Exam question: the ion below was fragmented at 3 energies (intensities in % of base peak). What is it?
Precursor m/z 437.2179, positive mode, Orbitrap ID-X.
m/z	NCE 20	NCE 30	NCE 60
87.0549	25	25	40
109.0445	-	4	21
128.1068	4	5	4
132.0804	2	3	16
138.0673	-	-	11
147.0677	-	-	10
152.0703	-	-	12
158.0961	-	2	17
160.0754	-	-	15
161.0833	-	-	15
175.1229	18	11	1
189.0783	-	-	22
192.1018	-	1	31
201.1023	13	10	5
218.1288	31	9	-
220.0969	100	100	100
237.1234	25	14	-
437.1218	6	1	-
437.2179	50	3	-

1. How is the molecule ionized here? [M+H]+
2. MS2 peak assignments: 237.1234 C12H17N2O3+, 220.0969 C12H14NO3+, 218.1288 C12H16N3O+, 201.1023 C12H13N2O+, 192.1018 C11H14NO2+, 175.1229 C11H15N2+, 160.0754 C10H10NO+, 158.0961 C11H12N+
3. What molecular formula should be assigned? C24H28N4O4
4. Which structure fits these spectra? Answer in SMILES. c1c(C)n(CCNC(=O)NC2CC(=O)N(c3ccc(OC)c(OC)c3)C2)c2ccccc12
